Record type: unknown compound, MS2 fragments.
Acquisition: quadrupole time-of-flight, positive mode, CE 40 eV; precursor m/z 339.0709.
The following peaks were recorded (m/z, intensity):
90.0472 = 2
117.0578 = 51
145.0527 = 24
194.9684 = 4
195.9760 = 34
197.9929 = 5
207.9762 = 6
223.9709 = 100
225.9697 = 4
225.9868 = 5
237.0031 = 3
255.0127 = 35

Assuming [M+H]+, what neutral mass results? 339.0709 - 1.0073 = 338.0636 Da.
Elemental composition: C15H19BrN2O2, +1.9 ppm, RDBE 7.
Peak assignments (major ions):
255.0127 C10H12BrN2O+, loss of C5H8O
225.9868 C9H9BrNO+, loss of C6H11NO
223.9709 C9H7BrNO+, loss of C6H13NO
207.9762 C9H7BrN+, loss of C6H13NO2
197.9929 C8H9BrN+, loss of C7H11NO2
195.9760 C8H7BrN+, loss of C7H13NO2
194.9684 C8H6BrN+, loss of C7H14NO2
145.0527 C9H7NO+, loss of C6H13BrNO
117.0578 C8H7N+, loss of C7H13BrNO2
Give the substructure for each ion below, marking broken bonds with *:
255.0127 *N(C)C(=O)c1cc(Br)cnc1C1CC1
225.9868 *C(=O)c1cc(Br)cnc1C1CC1
223.9709 *C(=O)c1cc(Br)cnc1C1CC1
197.9929 *c1cc(Br)cnc1C1CC1
The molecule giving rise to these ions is CN(CC1(CO)CC1)C(=O)c1cc(Br)cnc1C1CC1 (C15H19BrN2O2).
